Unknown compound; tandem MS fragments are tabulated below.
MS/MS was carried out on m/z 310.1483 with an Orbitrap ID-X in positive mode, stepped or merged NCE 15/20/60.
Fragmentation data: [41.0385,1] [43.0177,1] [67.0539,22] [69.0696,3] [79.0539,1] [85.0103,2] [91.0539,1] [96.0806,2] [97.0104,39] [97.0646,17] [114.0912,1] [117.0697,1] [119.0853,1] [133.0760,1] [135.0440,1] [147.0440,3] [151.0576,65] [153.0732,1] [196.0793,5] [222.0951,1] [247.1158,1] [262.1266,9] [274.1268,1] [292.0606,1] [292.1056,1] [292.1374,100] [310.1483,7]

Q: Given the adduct [M+H]+, what is the neutral mass? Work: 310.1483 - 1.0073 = 309.1410 Da.
Even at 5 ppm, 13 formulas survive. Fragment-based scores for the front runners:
C13H24FNO4S +0.1 ppm, 72%
C11H18F3N5O2 -0.8 ppm, 69%
C9H23N7OS2 +1.5 ppm, 68%
C14H17F2N5O +2.9 ppm, 54%
C16H23NO3S +3.7 ppm, 99%
Selected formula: C16H23NO3S (error +3.7 ppm, RDBE 6).
Key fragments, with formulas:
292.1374 C16H22NO2S+, loss of water (H2O)
151.0576 C9H11S+, loss of C7H13NO3
97.0646 C6H9O+, loss of C10H15NO2S
97.0104 C5H5S+, loss of C11H19NO3
67.0539 C5H7+, loss of C11H17NO3S
These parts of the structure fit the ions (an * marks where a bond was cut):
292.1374 *C1(CNC(=O)C2(c3cccs3)CCCC2)CCOCC1
151.0576 *C1(c2cccs2)CCCC1
67.0539 *C1(*)CCCC1
Verdict: O=C(NCC1(O)CCOCC1)C1(c2cccs2)CCCC1 (formula C16H23NO3S).
